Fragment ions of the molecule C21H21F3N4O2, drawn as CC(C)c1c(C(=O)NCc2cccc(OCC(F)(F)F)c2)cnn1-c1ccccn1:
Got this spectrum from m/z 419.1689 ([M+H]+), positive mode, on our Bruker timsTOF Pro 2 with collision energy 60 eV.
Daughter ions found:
strong (>30%): 189.0528 [C9H8F3O+]
medium (5-30%): 78.0343 [C5H4N+] 78.0467 91.0547 [C7H7+] 106.0419 107.0496 [C7H7O+] 146.0719 214.0981
weak (<5%): 117.0581 159.0926 171.0822 186.1033
